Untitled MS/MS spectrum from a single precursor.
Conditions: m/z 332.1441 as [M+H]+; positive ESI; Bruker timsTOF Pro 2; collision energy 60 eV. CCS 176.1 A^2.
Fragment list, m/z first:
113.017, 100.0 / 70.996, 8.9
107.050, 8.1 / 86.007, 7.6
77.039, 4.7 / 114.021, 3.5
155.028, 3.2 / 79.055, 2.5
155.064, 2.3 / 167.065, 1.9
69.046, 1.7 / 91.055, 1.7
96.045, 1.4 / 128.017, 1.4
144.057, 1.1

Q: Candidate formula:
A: C17H21N3O2S
Q: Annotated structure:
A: CC(=O)Nc1nc(CN2Cc3ccccc3OC(C)(C)C2)cs1
